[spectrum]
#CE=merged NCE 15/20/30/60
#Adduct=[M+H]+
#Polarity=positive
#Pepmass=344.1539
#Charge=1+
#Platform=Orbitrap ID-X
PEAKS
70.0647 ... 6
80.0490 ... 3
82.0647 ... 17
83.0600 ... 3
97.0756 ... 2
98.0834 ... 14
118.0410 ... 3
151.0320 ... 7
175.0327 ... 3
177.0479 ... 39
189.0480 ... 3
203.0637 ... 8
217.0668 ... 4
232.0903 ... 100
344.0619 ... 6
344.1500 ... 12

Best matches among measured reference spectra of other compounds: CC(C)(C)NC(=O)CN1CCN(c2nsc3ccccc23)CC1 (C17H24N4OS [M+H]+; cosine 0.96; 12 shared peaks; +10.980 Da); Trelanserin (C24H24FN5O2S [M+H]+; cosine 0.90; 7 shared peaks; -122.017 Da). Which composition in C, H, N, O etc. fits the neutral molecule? C17H21N5OS. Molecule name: 3-(4-{[3-(propan-2-yl)-1,2,4-oxadiazol-5-yl]methyl}piperazin-1-yl)-1,2-benzothiazole. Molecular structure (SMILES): CC(C)c1noc(CN2CCN(c3nsc4ccccc34)CC2)n1.
